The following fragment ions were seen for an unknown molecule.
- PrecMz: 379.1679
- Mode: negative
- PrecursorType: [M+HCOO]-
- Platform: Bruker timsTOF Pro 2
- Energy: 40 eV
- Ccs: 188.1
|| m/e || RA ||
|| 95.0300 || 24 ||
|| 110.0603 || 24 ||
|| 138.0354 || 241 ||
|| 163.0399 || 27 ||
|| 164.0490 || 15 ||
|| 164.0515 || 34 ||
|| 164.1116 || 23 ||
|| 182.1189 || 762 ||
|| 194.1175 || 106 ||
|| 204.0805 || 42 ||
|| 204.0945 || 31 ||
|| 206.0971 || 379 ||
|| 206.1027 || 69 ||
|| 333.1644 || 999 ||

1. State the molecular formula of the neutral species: C18H23FN2O3
2. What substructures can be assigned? amide; benzene ring; piperidine; aryl fluoride
3. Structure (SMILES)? C1CC(C(=O)NC2(C)CCOC2)CN(C(=O)c2ccc(F)cc2)C1
